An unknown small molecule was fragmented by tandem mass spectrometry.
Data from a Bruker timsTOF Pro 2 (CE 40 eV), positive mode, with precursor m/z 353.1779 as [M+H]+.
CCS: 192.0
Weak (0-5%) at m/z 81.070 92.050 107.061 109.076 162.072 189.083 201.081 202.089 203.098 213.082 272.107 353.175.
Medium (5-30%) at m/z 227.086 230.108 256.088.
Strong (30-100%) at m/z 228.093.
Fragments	256.088 C14H11FN3O+, 230.108 C13H13FN3+, 228.093 C13H11FN3+, 213.082 C13H10FN2+, 201.081 C12H10FN2+
Formula	C20H21FN4O
Groups	urea, benzene ring, aryl fluoride
Smiles	O=C(NC1CC=CCC1)N1CCc2nnc(-c3ccc(F)cc3)cc2C1
